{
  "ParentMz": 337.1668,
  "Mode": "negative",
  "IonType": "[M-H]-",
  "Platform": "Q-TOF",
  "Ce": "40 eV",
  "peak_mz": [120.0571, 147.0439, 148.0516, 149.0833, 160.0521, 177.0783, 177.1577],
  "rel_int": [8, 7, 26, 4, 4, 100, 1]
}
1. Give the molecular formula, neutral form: C19H22N4O2
2. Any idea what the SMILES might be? CC(C)(CC(=O)NCCc1nnc(-c2ccco2)[nH]1)c1ccccc1
